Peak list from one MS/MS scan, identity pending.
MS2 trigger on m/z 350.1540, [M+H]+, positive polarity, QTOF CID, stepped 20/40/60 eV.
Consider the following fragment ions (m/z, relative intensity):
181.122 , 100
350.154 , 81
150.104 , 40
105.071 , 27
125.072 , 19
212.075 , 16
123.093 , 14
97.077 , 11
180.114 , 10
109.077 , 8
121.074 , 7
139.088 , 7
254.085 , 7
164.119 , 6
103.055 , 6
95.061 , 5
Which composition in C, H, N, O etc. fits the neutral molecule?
C17H23N3O3S
Suggested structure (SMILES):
CCc1ccccc1S(=O)(=O)N1CCOC(c2cnn(CC)c2)C1
Putative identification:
2-(1-ethyl-1H-pyrazol-4-yl)-4-(2-ethylbenzenesulfonyl)morpholine
